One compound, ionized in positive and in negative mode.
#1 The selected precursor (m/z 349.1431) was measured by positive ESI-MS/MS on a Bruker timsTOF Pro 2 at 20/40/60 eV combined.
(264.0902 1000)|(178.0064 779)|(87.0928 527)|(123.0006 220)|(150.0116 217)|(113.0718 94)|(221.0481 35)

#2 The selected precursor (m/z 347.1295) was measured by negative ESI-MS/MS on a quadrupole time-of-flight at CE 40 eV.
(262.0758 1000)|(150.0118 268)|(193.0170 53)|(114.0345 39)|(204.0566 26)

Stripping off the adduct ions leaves 348.1358 from 349.1431 as [M+H]+, 348.1368 from 347.1295 as [M-H]-.
{"formula": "C17H21ClN4O2", "fragments": "from the [M+H]+ precursor, 264.0902 C13H15ClN3O+; 178.0064 C9H5ClNO+; 150.0116 C8H5ClN+; 113.0718 C5H9N2O+; 87.0928 C4H11N2+", "smiles": "CC(C)NC(=O)N1CCN(C(=O)c2cc3cc(Cl)ccc3[nH]2)CC1"}
